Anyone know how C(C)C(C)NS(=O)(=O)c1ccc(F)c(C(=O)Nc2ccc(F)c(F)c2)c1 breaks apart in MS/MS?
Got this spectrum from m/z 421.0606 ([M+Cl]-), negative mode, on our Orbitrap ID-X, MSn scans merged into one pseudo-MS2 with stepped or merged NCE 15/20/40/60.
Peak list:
421.059  8,
385.082  100,
230.065  14,
230.042  2,
157.984  3,
136.043  44 [C4H10NO2S-],
111.025  12,
110.017  6,
64.970  9 [HO2S-],
63.962  6 [O2S-]
